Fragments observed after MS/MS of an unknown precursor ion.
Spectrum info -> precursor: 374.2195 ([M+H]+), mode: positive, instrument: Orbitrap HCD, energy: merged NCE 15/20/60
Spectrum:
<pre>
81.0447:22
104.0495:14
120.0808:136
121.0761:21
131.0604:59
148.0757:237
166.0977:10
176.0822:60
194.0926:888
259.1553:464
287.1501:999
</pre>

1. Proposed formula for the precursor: C19H28N5O3+
2. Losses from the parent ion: C4H9NO (morpholine) to 287.1501
3. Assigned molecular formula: C19H27N5O3
4. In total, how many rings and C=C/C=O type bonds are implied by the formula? 9
5. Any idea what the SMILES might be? O=C(C1CCCCN1C(=O)c1ccc(N2CCCC2)nn1)N1CCOCC1
